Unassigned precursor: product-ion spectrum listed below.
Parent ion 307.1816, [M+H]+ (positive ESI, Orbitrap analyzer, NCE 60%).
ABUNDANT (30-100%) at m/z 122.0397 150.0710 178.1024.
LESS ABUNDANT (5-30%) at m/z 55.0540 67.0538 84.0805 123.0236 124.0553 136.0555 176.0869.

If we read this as [M+H]+, the neutral should be 307.1816 - 1.0073 = 306.1743 Da.
The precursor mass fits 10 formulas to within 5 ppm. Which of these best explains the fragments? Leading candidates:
C17H23FN2O2 -0.1 ppm, 100%
C10H23FN8S -2.3 ppm, 28%
C20H22N2O +3.6 ppm, 21%
C10H20F2N8O +4.9 ppm, 62%
Scoring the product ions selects C17H23FN2O2 (mass error -0.1 ppm, RDBE 7).
What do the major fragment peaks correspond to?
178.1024 C11H13FN+, loss of C6H11NO2
150.0710 C9H9FN+, loss of C8H15NO2
136.0555 C8H7FN+, loss of C9H17NO2
124.0553 C7H7FN+, loss of C10H17NO2
122.0397 C7H5FN+, loss of C10H19NO2
67.0538 C5H7+, loss of C12H17FN2O2
55.0540 C4H7+, loss of C13H17FN2O2
These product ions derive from O=C(NC1CCCN(c2ccccc2F)C1)C1CCOCC1, molecular formula C17H23FN2O2.
